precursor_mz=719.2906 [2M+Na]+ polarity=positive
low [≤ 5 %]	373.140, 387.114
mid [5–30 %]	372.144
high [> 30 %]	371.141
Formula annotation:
C18H24N2O3S
Which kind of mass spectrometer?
Bruker timsTOF Pro 2
CE:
20 eV
Collision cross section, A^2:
250.4
